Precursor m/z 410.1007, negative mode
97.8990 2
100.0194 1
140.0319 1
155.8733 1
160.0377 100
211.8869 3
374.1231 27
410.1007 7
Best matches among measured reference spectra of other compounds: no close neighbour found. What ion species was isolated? [M+Cl]-. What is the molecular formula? C18H16F3N5O. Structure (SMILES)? Cn1nc(-c2cccnc2)cc1CNC(=O)Nc1ccc(C(F)(F)F)cc1. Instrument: Orbitrap ID-X, MSn scans merged into one pseudo-MS2. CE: stepped or merged NCE 15/20/40/60.
